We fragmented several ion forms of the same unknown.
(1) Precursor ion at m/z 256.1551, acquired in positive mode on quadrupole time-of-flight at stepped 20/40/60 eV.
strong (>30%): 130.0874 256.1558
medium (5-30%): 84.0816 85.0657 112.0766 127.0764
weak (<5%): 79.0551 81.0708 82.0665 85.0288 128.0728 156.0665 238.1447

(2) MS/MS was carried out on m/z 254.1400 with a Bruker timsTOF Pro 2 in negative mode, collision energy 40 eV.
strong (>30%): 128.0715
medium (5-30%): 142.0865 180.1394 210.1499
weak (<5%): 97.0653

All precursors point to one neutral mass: 255.1478 from 256.1551 as [M+H]+, 255.1473 from 254.1400 as [M-H]-.
Anyone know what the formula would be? C13H21NO4
Major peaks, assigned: from the [M+H]+ precursor, 130.0874 C6H12NO2+; 127.0764 C7H11O2+; 112.0766 C6H10NO+; 85.0657 C5H9O+; 84.0816 C5H10N+
Substance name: 3-methyl-1-[2-(oxan-2-yl)acetyl]pyrrolidine-3-carboxylic acid
Proposed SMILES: C(=O)(O)C1(C)CCN(C(=O)CC2CCCCO2)C1
